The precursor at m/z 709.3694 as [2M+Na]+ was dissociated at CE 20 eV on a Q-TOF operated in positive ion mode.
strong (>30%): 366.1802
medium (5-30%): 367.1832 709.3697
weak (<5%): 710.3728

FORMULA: C19H25N3O3
PRECURSOR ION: C38H50N6NaO6+
RDBE: 9
